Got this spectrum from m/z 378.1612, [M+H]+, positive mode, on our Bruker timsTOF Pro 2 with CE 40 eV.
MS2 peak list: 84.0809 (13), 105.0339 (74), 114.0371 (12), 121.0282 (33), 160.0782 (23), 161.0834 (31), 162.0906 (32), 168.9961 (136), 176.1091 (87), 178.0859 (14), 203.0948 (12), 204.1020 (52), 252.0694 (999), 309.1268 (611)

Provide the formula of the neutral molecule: C17H23N5O3S. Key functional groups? amide; sulfonamide; benzene ring; piperidine. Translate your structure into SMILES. O=C(NCCCn1cncn1)c1cccc(S(=O)(=O)N2CCCCC2)c1.
